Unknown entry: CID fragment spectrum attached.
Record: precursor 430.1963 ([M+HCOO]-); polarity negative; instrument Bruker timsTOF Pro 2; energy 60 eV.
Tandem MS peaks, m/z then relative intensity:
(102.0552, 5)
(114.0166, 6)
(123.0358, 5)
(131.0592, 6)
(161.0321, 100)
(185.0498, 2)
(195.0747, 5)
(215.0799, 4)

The [M+HCOO]- assignment implies a neutral mass of 430.1963 - 44.9982 = 385.1981 Da.
60 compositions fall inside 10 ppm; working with C19H26F3N3O2 (+1.0 ppm; RDBE 7).
Identify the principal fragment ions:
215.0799 C10H10F3N2-, loss of C10H17NO4
161.0321 C6H4F3N2-, loss of C14H23NO4
123.0358 C6H4FN2-, loss of C14H23F2NO4
102.0552 C4H8NO2-, loss of C16H19F3N2O2
The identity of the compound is COCCC(=O)NC1C2CCCN(c3ccc(C(F)(F)F)cn3)C2C1(C)C, formula C19H26F3N3O2.
